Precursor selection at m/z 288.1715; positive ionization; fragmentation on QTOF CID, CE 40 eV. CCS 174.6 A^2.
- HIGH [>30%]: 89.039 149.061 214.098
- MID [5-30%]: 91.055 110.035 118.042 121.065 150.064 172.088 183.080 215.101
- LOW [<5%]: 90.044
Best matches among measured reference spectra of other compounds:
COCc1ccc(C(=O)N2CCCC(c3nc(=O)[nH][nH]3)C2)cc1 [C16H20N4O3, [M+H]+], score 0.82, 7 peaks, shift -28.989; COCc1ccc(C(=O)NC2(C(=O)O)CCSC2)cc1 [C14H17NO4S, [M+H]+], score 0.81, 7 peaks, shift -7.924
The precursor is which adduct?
[M+H]+
Formulas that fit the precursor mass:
C11H24F3N3S (-0.3 ppm), C9H21N9S (+0.6 ppm), C16H21N3O2 (+2.9 ppm), C13H25ClF3N (+5.1 ppm); 15 CHNOPSFCl formulas within 10 ppm
So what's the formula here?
C16H21N3O2
Any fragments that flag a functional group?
91.055 = benzyl/tropylium
Which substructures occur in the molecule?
amide; methoxy; benzene ring; pyrazole
Can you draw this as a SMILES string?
COCc1ccc(C(=O)Nc2ccnn2CC(C)C)cc1
